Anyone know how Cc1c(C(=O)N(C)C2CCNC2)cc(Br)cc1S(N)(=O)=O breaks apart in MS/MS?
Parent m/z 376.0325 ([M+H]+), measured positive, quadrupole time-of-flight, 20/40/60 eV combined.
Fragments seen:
(154.9499, 3), (166.9498, 20), (181.9607, 4), (182.9445, 5), (194.9448, 16), (199.9715, 7), (200.9550, 3), (230.9118, 3), (258.9068, 14), (275.9329, 67), (376.0330, 100)
